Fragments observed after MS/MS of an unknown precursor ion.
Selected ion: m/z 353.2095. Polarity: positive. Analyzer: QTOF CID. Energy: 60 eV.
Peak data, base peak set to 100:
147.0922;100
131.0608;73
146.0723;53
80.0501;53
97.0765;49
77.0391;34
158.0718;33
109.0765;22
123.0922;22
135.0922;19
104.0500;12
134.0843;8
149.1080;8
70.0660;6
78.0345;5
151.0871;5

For [M+H]+ the neutral molecule weighs 353.2095 - 1.0073 = 352.2022.
How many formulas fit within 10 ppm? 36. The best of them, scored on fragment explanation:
C16H25FN6O2 -0.2 ppm, 99%
C17H29N4O2P -1.7 ppm, 99%
C19H24N6O +3.0 ppm, 99%
C16H28N6OS -6.6 ppm, 99%
Tie-break: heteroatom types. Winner C19H24N6O (+3.0 ppm, RDBE 11); runner-up C16H25FN6O2 needs more element kinds.
Fragment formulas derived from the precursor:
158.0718 C9H8N3+, loss of C10H17N3O
147.0922 C9H11N2+, loss of C10H14N4O
146.0723 C8H8N3+, loss of C11H17N3O
131.0608 C8H7N2+, loss of C11H18N4O
97.0765 C5H9N2+, loss of C14H16N4O
80.0501 C5H6N+, loss of C14H19N5O
77.0391 C6H5+, loss of C13H20N6O; phenyl
Substructure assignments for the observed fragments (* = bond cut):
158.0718 *Cc1nncn1-c1ccccc1
146.0723 *c1nncn1-c1ccccc1
97.0765 *c1nc(C)c(C)[nH]1
77.0391 *c1ccccc1
The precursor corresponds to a C19H24N6O species with structure COC1CC(c2nc(C)c(C)[nH]2)N(Cc2nncn2-c2ccccc2)C1.
